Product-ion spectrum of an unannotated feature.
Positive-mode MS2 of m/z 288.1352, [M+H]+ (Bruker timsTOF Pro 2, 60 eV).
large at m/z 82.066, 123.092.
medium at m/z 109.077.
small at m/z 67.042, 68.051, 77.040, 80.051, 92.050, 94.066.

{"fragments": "123.092 C7H11N2+, 109.077 C6H9N2+, 94.066 C6H8N+, 77.040 C6H5+", "formula": "C15H17N3O3", "smiles": "Cc1nn(C)c(C)c1CC(=O)Nc1ccc(C(=O)O)cc1"}
